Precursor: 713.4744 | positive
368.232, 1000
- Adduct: [2M+Na]+
- Candidate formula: C20H31N3O2
- Major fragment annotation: 368.232 C20H31N3NaO2+
- Instrument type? Bruker timsTOF Pro 2
- Collision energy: 40 eV
- CCS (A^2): 279.9
